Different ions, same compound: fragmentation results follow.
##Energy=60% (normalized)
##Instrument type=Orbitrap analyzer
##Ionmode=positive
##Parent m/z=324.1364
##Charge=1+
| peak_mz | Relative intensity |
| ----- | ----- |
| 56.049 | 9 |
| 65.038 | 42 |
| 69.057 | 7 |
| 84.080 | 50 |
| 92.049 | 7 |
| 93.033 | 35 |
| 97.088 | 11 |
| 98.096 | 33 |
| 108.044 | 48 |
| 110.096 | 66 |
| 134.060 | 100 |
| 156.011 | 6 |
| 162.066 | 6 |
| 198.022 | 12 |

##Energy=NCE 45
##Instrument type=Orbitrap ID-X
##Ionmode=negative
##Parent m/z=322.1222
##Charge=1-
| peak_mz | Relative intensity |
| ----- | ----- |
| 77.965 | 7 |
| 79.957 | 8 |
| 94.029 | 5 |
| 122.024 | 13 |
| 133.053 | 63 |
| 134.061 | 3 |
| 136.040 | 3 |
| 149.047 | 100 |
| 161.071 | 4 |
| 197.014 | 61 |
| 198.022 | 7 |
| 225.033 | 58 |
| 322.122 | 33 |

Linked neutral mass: 323.1291 from 324.1364 as [M+H]+; 323.1295 from 322.1222 as [M-H]-
formula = C15H21N3O3S
fragments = from the [M-H]- precursor, 225.033 C9H9N2O3S-, 198.022 C8H8NO3S-, 197.014 C8H7NO3S-, 133.053 C8H7NO-, 79.957 O3S-
smiles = CC(=O)Nc1ccc(S(=O)(=O)N2CC(N3CCCC3)C2)cc1
